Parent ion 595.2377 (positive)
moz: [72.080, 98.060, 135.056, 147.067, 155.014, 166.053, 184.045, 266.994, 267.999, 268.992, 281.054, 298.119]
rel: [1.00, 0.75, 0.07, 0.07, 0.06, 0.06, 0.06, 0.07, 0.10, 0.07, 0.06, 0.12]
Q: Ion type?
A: [2M+H]+
Q: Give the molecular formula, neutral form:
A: C13H19N3O3S
Q: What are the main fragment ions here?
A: 98.060 C5H8NO+, 72.080 C4H10N+
Q: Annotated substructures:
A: sulfonamide, urea, benzene ring, pyrrolidine
Q: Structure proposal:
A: CNS(=O)(=O)c1cccc(CNC(=O)N2CCCC2)c1
Q: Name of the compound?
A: N-{[3-(methylsulfamoyl)phenyl]methyl}pyrrolidine-1-carboxamide
Q: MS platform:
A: Bruker timsTOF Pro 2
Q: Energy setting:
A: 60 eV
Q: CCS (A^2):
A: 221.3
